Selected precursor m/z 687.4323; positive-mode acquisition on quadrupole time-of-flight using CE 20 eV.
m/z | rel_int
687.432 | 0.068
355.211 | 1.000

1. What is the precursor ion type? [2M+Na]+
2. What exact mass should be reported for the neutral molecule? 332.2212
3. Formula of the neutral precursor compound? C18H28N4O2
4. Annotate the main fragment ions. 355.211 C18H28N4NaO2+
